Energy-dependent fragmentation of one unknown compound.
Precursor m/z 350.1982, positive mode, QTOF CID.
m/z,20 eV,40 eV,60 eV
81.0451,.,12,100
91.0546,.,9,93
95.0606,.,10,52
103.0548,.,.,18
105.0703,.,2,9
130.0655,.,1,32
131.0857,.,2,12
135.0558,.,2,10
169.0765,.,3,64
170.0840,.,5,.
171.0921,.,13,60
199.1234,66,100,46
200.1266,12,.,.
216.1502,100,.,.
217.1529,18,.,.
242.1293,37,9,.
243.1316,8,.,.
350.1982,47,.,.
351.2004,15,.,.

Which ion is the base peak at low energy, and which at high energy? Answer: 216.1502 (C13H18N3+) and 81.0451 (C4H5N2+), respectively.
1. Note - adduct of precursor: [M+H]+
2. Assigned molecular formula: C20H23N5O
3. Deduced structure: C(=O)(NCc1cccnc1)NCc1nccn1CCCc1ccccc1
